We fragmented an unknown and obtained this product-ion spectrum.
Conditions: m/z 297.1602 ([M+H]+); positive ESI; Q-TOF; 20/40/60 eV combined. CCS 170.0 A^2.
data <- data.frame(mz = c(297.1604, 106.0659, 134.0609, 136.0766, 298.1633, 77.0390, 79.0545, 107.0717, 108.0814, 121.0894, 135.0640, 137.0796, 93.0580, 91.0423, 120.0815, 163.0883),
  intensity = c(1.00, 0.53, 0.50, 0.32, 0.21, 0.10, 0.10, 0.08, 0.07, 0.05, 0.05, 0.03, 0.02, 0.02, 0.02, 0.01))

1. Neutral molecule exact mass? 296.1525
2. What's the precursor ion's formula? C18H21N2O2+
3. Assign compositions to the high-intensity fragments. 136.0766 C8H10NO+, 134.0609 C8H8NO+, 106.0659 C7H8N+
4. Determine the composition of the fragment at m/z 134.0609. C8H8NO+
5. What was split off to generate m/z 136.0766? C10H11NO
6. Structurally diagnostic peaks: 77.0390 = phenyl
7. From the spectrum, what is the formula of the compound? C18H20N2O2
8. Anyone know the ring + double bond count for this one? 10
9. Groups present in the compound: amide; benzene ring; pyridine; morpholine
10. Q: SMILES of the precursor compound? Cc1ccc(C(=O)N2CCOCC2c2ccccc2)c(C)n1
